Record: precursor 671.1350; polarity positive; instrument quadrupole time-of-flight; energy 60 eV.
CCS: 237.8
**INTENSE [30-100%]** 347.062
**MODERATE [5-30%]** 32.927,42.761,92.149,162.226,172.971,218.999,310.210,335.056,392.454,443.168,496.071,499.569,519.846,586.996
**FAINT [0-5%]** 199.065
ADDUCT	[2M+Na]+
FORMULA	C15H11F3N2O3
PRECURSOR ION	C30H22F6N4NaO6+
SMILES	C1Oc2cccc(C(=O)N(CC(F)(F)F)c3ccccn3)c2O1
